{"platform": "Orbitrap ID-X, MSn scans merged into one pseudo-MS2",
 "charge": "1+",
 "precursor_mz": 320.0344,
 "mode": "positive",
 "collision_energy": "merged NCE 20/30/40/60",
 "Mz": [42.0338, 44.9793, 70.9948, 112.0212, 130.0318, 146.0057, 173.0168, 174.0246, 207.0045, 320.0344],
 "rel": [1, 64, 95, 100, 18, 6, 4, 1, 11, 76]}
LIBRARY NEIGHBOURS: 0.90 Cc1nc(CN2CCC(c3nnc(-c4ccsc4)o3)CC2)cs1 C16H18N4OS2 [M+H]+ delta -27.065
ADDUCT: [M+H]+
FORMULA: C14H13N3S3
FRAGMENTS: 207.0045 C9H7N2S2+; 173.0168 C9H5N2S+; 146.0057 C8H4NS+; 112.0212 C5H6NS+; 44.9793 CHS+
SMILES: Cc1nc(CSc2ncnc3sc4c(c23)CCC4)cs1
